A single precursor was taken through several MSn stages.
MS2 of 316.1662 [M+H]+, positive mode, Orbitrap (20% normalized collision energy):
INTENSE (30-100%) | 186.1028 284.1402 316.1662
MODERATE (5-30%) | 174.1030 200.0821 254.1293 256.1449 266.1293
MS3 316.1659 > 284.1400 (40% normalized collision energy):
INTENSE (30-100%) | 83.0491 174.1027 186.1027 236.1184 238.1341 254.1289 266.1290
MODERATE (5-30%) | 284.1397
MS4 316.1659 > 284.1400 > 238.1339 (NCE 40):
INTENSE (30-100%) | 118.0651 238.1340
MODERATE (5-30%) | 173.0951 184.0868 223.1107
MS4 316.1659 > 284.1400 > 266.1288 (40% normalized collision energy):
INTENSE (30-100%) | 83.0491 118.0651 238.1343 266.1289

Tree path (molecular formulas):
C17H22N3O3+ -(CH4O)-> C16H18N3O2+ -(CH2O2)-> C15H16N3+
C17H22N3O3+ -(CH4O)-> C16H18N3O2+ -(H2O)-> C16H16N3O+
Formula	C17H21N3O3
Smiles	COC1(C(=O)Nc2cc(C)n(-c3ccccc3)n2)CCOCC1
